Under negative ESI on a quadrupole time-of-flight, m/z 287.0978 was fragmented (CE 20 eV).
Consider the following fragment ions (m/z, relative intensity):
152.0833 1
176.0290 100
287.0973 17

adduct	[M-H]-
formula	C14H16N4OS
fragments	176.0290 C8H6N3S-
rdbe	9
smiles	CC(NC(=O)Nc1nc(-c2ccccc2)ns1)C1CC1
